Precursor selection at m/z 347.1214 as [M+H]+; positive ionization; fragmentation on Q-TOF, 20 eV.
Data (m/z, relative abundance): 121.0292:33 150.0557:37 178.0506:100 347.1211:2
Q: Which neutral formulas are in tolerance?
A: C13H28ClO4PS (+2.0 ppm), C18H16F2N2O3 (+3.5 ppm), C8H14F4N8O3 (+4.7 ppm); 89 CHNOPSFCl formulas within 10 ppm
Q: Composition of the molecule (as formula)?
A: C18H16F2N2O3
Q: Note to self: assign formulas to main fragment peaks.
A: 178.0506 C9H8NO3+
Q: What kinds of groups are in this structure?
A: amide, benzene ring, aryl fluoride
Q: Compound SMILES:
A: NC(=O)COc1ccccc1C(=O)N1CCCc2c(F)ccc(F)c21
Q: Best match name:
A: 2-[2-(5,8-difluoro-1,2,3,4-tetrahydroquinoline-1-carbonyl)phenoxy]acetamide
